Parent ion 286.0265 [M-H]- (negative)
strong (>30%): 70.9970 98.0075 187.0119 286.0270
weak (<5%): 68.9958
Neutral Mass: 287.0340
Formula: C11H8F3N3OS
Rdbe: 8
Smiles: N(C(=O)c1scnc1C)c1cc(C(F)(F)F)ccn1
Instrument: Bruker timsTOF Pro 2
Collision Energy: stepped 20/40/60 eV
Ccs: 157.4
